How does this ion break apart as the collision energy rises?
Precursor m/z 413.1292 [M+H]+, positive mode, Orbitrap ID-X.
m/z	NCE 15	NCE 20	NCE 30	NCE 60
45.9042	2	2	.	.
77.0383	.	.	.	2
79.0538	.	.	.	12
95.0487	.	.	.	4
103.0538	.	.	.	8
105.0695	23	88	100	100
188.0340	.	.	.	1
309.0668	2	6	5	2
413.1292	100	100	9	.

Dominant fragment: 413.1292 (C25H18FN2O3+) at low energy, 105.0695 (C8H9+) at high energy.
formula: C25H17FN2O3
smiles: O=c1c2ccccc2oc2nc(-c3ccccc3F)n(CCc3ccccc3)c(=O)c12
